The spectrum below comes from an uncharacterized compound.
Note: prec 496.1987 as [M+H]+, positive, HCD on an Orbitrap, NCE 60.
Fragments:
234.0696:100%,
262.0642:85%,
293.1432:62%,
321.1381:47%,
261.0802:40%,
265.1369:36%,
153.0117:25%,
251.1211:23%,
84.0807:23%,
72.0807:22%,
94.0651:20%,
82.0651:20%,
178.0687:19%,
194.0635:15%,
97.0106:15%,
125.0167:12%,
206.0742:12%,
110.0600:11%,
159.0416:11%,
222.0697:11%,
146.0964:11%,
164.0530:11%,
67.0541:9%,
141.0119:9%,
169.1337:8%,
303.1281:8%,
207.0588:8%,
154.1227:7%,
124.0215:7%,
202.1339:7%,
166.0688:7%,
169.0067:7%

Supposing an [M+H]+ ion, M works out to 496.1987 - 1.0073 = 495.1914 Da.
5 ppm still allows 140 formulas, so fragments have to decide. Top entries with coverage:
C23H28F3N5O2S -0.3 ppm, 100%
C14H30F4N9O2PS -0.5 ppm, 93%
C20H27ClFN9O3 +1.0 ppm, 94%
C19H27FN9O4P +1.3 ppm, 96%
In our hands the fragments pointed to C23H28F3N5O2S: -0.3 ppm, RDBE 11.
With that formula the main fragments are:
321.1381 C15H21N4O2S+, loss of C8H8F3N
293.1432 C14H21N4OS+, loss of C9H8F3NO
262.0642 C12H12N3O2S+, loss of C11H17F3N2
261.0802 C12H13N4OS+, loss of C11H16F3NO
234.0696 C11H12N3OS+, loss of C12H17F3N2O
153.0117 C6H5N2OS+, loss of C17H24F3N3O
94.0651 C6H8N+, loss of C17H21F3N4O2S
84.0807 C5H10N+, loss of C18H19F3N4O2S; tetrahydropyridinium (piperidine type)
72.0807 C4H10N+, loss of C19H19F3N4O2S
Possible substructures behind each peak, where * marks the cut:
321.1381 *C(=O)CSc1ccc(N2CCCC(C(=O)NCCC)C2)nn1
293.1432 *CSc1ccc(N2CCCC(C(=O)NCCC)C2)nn1
262.0642 *C(=O)CSc1ccc(N2CCCC(C(*)=O)C2)nn1
153.0117 *C(=O)CSc1ccc(*)nn1
Note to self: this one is CCCNC(=O)C1CCCN(c2ccc(SCC(=O)NCc3ccc(C(F)(F)F)cc3)nn2)C1, C23H28F3N5O2S.
